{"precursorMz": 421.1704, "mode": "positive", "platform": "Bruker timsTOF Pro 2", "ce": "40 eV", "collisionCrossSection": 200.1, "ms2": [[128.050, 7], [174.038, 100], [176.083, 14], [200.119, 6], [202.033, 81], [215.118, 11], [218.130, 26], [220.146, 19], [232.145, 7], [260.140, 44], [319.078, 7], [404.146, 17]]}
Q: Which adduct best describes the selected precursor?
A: [M+H]+
Q: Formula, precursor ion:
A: C23H25N4O2S+
Q: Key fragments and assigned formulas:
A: 404.146 C23H22N3O2S+, 260.140 C14H18N3O2+, 220.146 C12H18N3O+, 218.130 C12H16N3O+, 215.118 C13H15N2O+, 202.033 C11H8NOS+, 176.083 C9H10N3O+, 174.038 C10H8NS+
Q: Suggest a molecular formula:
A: C23H24N4O2S
Q: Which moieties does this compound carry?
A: amide, nitrile, thioether, benzene ring, pyridine
Q: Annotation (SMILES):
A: Cc1c(C#N)c(NC(=O)CSc2ccc3ccccc3n2)n(CC2CCCO2)c1C
Q: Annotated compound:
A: N-{3-cyano-4,5-dimethyl-1-[(oxolan-2-yl)methyl]-1H-pyrrol-2-yl}-2-(quinolin-2-ylsulfanyl)acetamide
